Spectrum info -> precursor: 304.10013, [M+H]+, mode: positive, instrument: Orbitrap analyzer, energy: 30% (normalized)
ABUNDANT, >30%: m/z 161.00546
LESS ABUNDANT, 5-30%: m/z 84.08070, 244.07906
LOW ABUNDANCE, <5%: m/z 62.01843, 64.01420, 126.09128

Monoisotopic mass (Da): 303.0929. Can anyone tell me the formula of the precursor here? C16H18NO3S+. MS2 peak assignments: 244.07906 C14H14NOS+; 161.00546 C9H5OS+; 84.08070 C5H10N+. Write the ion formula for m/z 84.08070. C5H10N+. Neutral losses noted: C2H4O2 (acetic acid) to 244.07906. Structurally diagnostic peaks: 84.08070 = tetrahydropyridinium (piperidine type). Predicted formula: C16H17NO3S. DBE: 9. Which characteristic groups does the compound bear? carboxylic acid, amide, benzene ring, piperidine, thiophene. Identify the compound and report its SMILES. O=C(O)CC1CCCCN1C(=O)c1cccc2ccsc12.
